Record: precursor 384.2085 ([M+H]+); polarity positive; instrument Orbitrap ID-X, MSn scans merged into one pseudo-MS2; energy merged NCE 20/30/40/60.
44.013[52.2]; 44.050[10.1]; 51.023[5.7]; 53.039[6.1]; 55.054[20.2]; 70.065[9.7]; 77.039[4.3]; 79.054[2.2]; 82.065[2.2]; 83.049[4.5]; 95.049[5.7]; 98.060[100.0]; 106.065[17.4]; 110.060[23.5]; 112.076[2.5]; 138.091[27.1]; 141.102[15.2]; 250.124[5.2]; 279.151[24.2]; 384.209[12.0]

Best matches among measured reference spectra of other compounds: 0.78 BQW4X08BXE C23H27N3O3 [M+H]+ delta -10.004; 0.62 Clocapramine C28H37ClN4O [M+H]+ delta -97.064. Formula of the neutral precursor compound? C22H26FN3O2. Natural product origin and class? Alkaloids; Tryptophan alkaloids; Carboline alkaloids. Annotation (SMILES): c1cc(F)ccc1OCCCN1CCC2(CC1)C(=O)NCN2c1ccccc1. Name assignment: Spiramide.
